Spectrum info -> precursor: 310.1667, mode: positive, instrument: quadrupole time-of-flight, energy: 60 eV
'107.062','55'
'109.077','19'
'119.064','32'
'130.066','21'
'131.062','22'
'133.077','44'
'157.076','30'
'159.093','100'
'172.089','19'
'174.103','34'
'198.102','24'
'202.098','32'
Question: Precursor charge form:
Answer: [M+H]+
Question: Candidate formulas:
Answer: C17H19N5O (+1.5 ppm), C15H24N3O2P (-3.8 ppm), C12H25FN3O3P (-7.5 ppm), C11H24ClN5O3 (+8.6 ppm); 21 CHNOPSFCl formulas within 10 ppm
Question: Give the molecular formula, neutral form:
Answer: C17H19N5O
Question: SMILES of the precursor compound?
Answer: Cc1nc(O)c2c(n1)CN(c1nc(C3CC3)nc3c1CCC3)C2
